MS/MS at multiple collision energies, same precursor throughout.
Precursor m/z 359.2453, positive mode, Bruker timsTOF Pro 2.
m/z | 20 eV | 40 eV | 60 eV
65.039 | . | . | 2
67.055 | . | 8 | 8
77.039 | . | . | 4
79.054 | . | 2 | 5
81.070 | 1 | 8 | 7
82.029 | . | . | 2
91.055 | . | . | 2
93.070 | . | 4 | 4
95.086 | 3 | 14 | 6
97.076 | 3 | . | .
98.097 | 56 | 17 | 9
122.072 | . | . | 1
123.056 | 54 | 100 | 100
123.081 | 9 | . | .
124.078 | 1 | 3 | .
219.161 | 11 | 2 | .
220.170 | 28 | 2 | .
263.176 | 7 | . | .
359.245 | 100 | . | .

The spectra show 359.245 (C20H31N4O2+) as the strongest signal at low energy, with 123.056 (C6H7N2O+) taking its place at high energy.
Question: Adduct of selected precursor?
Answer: [M+H]+
Question: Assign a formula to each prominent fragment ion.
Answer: 220.170 C14H22NO+; 219.161 C12H19N4+; 123.056 C6H7N2O+; 98.097 C6H12N+; 95.086 C7H11+
Question: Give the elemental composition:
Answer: C20H30N4O2
Question: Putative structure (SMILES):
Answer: C1(C)(NC(=O)c2cn(C)nc2C)CCCN(C(=O)C2(C3CCC3)CC2)C1
Question: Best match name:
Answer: N-[1-(1-cyclobutylcyclopropanecarbonyl)-3-methylpiperidin-3-yl]-1,3-dimethyl-1H-pyrazole-4-carboxamide
